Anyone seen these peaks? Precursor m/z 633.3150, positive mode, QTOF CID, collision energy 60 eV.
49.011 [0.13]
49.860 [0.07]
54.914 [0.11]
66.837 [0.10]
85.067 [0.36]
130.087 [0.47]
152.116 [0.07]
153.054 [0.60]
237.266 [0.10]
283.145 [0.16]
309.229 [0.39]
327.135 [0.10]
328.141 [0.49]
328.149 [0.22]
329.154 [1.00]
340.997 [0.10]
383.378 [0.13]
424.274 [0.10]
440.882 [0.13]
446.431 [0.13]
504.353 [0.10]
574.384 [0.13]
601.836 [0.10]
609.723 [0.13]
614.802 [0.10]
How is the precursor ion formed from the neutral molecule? [2M+Na]+. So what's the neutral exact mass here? 305.1627. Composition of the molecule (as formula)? C17H23NO4. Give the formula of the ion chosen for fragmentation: C34H46N2NaO8+. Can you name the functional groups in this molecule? carboxylic acid; amide; benzene ring. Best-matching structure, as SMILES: CCC(CNC(=O)C1CCCCO1)(C(=O)O)c1ccccc1.
